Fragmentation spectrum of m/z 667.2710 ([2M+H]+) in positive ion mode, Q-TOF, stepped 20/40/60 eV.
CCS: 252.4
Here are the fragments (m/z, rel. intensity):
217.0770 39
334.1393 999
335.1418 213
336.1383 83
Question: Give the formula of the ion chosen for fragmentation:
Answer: C34H41F2N6O2S2+
Question: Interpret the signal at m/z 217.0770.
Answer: C12H10FN2O+
Question: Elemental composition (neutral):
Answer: C17H20FN3OS
Question: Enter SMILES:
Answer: Cc1cc(C)n(-c2ccc(C(=O)N3CCCSCC3)cc2F)n1
